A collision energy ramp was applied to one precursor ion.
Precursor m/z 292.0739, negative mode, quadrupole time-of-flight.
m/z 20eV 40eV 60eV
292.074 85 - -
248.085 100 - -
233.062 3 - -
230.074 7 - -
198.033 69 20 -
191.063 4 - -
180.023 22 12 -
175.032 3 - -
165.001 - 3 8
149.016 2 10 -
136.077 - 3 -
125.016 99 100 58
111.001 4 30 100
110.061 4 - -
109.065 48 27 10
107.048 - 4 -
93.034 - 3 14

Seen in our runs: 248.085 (C14H15ClNO-) tops the low-energy scan, 111.001 (C6H4Cl-) tops the high-energy scan.
{"adduct": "[M-H]-", "fragments": "248.085 C14H15ClNO-, 198.033 C9H9ClNO2-, 180.023 C9H7ClNO-, 125.016 C7H6Cl-, 111.001 C6H4Cl-, 109.065 C7H9O-, 93.034 C6H5O-", "formula": "C15H16ClNO3", "smiles": "O=C(O)CN(Cc1ccc(Cl)cc1)C(=O)C1CC=CC1"}
